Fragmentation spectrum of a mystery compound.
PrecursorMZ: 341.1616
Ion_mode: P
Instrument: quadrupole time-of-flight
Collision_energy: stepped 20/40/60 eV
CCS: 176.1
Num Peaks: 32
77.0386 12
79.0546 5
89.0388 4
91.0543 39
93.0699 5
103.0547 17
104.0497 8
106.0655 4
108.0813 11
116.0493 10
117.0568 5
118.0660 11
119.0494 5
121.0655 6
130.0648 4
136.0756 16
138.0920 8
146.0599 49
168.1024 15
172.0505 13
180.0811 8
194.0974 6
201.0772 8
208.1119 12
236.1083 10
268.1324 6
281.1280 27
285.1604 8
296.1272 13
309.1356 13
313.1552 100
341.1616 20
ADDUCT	[M+H]+
FORMULA	C18H20N4O3
SMILES	O=C(OC)C1CC12CCN(C(=O)c1nn[nH]c1-c1ccccc1)CC2
NAME	methyl 6-(5-phenyl-1H-1,2,3-triazole-4-carbonyl)-6-azaspiro[2.5]octane-1-carboxylate
